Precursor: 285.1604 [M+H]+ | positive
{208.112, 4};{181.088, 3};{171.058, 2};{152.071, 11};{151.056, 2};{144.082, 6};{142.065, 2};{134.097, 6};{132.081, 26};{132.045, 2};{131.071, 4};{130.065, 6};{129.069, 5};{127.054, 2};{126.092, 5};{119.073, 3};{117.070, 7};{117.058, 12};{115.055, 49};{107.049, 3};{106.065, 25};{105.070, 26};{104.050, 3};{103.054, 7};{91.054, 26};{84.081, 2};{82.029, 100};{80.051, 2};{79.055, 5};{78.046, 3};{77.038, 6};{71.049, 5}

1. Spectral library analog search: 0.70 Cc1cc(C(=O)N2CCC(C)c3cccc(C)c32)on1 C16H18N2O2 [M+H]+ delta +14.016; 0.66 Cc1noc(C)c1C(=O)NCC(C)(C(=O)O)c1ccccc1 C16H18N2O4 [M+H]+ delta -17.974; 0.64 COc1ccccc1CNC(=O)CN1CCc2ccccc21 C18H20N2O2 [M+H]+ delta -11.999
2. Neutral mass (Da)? 284.1525
3. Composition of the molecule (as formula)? C17H20N2O2
4. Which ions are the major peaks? 152.071 C8H10NO2+; 132.081 C9H10N+; 117.058 C8H7N+; 115.055 C9H7+; 106.065 C7H8N+; 105.070 C8H9+; 91.054 C7H7+; 82.029 C4H4NO+
5. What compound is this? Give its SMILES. C1CCc2ccc(NC(=O)c3c(C)noc3C(C)C)cc21
6. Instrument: Bruker timsTOF Pro 2
7. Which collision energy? 60 eV
8. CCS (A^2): 174.0
